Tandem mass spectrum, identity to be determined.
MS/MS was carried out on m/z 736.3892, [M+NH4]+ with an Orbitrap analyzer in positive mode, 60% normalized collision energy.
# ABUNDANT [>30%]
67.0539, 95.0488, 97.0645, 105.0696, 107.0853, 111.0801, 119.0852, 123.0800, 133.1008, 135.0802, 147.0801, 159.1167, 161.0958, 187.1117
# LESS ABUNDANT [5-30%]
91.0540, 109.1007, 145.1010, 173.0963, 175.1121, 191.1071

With [M+NH4]+ as the ion type, we get M = 736.3892 - 18.0338 = 718.3554.
My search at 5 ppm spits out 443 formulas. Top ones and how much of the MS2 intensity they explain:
C43H56ClO5P 0.0 ppm, 100%
C44H56Cl2O4 -0.3 ppm, 100%
C35H46N10O7 +0.4 ppm, 100%
C38H54O13 -1.5 ppm, 100%
Parsimony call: C38H54O13 (-1.5 ppm, RDBE 12) beats C44H56Cl2O4, which covers the fragments equally but needs more heteroatom kinds.
Which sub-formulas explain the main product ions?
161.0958 C11H13O+, loss of C27H45NO12
159.1167 C12H15+, loss of C26H43NO13
111.0801 C7H11O+, loss of C31H47NO12
105.0696 C8H9+, loss of C30H49NO13
97.0645 C6H9O+, loss of C32H49NO12
95.0488 C6H7O+, loss of C32H51NO12
67.0539 C5H7+, loss of C33H51NO13
With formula C38H54O13, the structure that explains the spectrum is OC1C(CO)OC(OC2=CC3C(=CCC4C3(C)C(=O)CC3(C)C(C(C)(O)C(=O)C=CC(C)(C)OC(C)=O)C(O)CC43C)C(C)(C)C2=O)C(O)C1O.
Classify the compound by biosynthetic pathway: Terpenoids; Triterpenoids; Cucurbitane triterpenoids
